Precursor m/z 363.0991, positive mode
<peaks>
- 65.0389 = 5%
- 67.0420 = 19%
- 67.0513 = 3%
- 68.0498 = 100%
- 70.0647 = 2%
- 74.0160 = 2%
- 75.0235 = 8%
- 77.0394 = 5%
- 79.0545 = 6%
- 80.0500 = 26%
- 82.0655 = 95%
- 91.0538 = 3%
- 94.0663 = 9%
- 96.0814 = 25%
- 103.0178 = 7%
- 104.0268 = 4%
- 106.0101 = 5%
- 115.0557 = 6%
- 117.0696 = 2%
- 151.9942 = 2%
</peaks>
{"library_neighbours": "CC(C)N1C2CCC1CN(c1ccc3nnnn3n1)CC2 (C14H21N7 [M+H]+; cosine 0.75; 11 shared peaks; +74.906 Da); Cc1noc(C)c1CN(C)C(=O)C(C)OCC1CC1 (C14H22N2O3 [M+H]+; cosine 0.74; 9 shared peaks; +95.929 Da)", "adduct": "[M+H]+", "formula": "C15H17F3N2O3S", "fragments": "103.0178 C7H3O+; 96.0814 C6H10N+; 82.0655 C5H8N+; 80.0500 C5H6N+; 79.0545 C6H7+; 75.0235 C6H3+; 68.0498 C4H6N+; 67.0420 C4H5N+", "smiles": "C=CCN(C1CC1)S(=O)(=O)c1ccc(C(=O)NCC(F)(F)F)cc1", "name": "4-[cyclopropyl(prop-2-en-1-yl)sulfamoyl]-N-(2,2,2-trifluoroethyl)benzamide", "instrument": "Bruker timsTOF Pro 2", "collision_energy": "60 eV", "ccs": "180.4"}
